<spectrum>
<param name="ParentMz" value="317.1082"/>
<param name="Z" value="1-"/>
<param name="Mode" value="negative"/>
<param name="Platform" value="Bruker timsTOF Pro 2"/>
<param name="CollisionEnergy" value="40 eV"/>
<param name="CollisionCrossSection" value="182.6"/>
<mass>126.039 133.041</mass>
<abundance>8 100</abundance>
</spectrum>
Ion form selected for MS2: [M-H]-
Possible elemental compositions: C15H18N4O2S (+1.4 ppm), C13H25Cl2FO3 (-3.1 ppm), C20H15FN2O (-4.3 ppm), C17H16F2N2O2 (-7.9 ppm), C12H20Cl2N6 (+8.9 ppm); 58 CHNOPSFCl formulas within 10 ppm
Identify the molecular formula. C15H18N4O2S
Formula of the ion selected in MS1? C15H17N4O2S-
Can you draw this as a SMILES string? CCCc1ncc(C(=O)Nc2cccc(NC(=O)NC)c2)s1
